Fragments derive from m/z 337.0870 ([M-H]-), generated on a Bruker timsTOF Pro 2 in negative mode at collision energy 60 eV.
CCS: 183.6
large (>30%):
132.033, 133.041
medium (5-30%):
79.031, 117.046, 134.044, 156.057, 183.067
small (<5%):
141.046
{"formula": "C18H15ClN4O", "smiles": "c1(CNc2ccccc2NC(=O)c2ccnnc2)ccc(Cl)cc1"}
